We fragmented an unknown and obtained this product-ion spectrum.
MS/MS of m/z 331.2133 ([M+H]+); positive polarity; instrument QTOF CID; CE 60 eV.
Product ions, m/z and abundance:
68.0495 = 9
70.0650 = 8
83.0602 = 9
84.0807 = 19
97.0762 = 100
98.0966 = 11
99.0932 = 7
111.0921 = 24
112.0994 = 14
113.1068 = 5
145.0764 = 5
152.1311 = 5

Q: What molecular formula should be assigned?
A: C18H26N4O2
Q: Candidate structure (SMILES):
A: CC(C(=O)Nc1ccccc1C#N)N1CCN(CC(C)(C)O)CC1
Q: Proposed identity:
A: N-(2-cyanophenyl)-2-[4-(2-hydroxy-2-methylpropyl)piperazin-1-yl]propanamide
